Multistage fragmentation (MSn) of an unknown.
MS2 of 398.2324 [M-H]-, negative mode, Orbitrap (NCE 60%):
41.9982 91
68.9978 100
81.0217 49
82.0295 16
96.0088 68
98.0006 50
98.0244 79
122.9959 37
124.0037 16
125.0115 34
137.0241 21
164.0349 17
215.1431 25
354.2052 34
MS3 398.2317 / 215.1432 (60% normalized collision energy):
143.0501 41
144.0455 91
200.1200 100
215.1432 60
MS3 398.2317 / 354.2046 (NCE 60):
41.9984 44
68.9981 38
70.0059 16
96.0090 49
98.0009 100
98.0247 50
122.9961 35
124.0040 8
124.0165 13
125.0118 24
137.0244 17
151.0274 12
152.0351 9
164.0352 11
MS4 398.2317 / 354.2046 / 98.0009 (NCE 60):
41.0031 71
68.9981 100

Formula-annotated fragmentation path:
C24H32NO4-, minus C9H13NO3 gives C15H19O-
Predicted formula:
C24H33NO4
Name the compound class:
Pyrrolines
Structure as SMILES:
C1CC2C(C=CC(C=CC=CC)C2(C)C(O)=C2C(=O)NC(C(C)O)C2=O)CC1C
Exam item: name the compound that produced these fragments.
Altersetin
